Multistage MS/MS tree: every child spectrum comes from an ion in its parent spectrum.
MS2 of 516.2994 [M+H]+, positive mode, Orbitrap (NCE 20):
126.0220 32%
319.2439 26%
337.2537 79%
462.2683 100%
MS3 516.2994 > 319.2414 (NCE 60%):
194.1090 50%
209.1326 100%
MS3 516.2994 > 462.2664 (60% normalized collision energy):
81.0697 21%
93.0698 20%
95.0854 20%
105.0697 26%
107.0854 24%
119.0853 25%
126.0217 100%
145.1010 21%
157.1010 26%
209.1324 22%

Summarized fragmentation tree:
C26H46NO7S+ -(H6O3)-> C26H40NO4S+
{"formula": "C26H45NO7S", "class": "Lipids and lipid-like molecules / Steroids and steroid derivatives", "smiles": "CC(CCC(=O)NCCS(=O)(=O)O)C1CCC2C3C(O)CC4CC(O)CCC4(C)C3CC(O)C12C"}
